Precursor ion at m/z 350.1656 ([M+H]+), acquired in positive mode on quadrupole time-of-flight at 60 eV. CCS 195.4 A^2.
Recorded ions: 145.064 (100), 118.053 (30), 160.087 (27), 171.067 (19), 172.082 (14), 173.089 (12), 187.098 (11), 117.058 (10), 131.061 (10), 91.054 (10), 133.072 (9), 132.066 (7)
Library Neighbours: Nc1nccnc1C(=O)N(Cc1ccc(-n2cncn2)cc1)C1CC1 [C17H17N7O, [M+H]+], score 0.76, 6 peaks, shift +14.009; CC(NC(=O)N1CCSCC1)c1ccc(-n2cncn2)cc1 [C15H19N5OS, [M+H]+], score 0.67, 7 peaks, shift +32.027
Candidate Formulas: C11H26F2N3O5P (+1.5 ppm), C16H23N5O2S (+3.1 ppm), C13H25Cl2N7 (+10.0 ppm); 50 CHNOPSFCl formulas within 10 ppm
Formula: C16H23N5O2S
Diagnostic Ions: 91.054 = benzyl/tropylium
Groups: sulfonamide, benzene ring
Smiles: CC(NS(=O)(=O)N1CCCCCC1)c1ccc(-n2cncn2)cc1
